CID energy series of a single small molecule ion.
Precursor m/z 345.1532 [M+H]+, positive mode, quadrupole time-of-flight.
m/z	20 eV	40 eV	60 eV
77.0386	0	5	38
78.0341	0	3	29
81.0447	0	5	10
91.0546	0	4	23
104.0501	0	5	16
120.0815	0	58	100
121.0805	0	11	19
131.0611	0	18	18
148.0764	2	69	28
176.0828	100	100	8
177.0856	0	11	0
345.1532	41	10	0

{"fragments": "176.0828 C9H10N3O+, 91.0546 C7H7+, 81.0447 C4H5N2+, 77.0386 C6H5+", "formula": "C18H18F2N4O", "smiles": "O=C(c1ccc(N2CCCC2)nn1)N1CCCc2cc(F)c(F)cc21"}
